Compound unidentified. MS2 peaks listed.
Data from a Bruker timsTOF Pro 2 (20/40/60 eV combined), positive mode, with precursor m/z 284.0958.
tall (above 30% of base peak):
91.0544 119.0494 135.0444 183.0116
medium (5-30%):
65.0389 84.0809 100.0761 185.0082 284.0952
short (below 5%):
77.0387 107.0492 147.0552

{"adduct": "[M+H]+", "precursor_ion": "C13H18NO4S+", "fragments": "183.0116 C8H7O3S+, 119.0494 C8H7O+, 100.0761 C5H10NO+, 91.0544 C7H7+, 84.0809 C5H10N+", "formula": "C13H17NO4S", "rdbe": "6", "smiles": "CC1CN(S(=O)(=O)c2ccc3c(c2)CCO3)CCO1"}
